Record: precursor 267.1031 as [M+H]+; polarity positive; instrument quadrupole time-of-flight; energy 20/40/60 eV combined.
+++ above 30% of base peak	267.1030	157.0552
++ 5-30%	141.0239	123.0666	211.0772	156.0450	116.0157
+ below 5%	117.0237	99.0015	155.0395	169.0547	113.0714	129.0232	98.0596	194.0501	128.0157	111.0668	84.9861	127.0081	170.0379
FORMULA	C10H14N6OS
SMILES	CCc1nc(CSc2nnc(N)n2C2CC2)no1
